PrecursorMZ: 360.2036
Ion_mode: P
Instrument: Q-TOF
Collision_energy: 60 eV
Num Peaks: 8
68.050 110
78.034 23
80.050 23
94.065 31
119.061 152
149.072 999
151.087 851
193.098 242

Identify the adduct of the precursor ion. [M+H]+
What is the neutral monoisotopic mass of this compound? 359.1957
Formula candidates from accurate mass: C18H25N5O3 (+1.6 ppm), C14H30FNO8 (+2.2 ppm), C12H27F2N5O5 (-4.7 ppm), C18H28ClF2N3 (+6.5 ppm), C13H31F2N5S2 (-7.2 ppm); 40 CHNOPSFCl formulas within 10 ppm
Formula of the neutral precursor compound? C18H25N5O3
Give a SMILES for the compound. COc1cc(C)nc(CCNC(=O)c2nn(C)c3c2CC(C)OC3C)n1
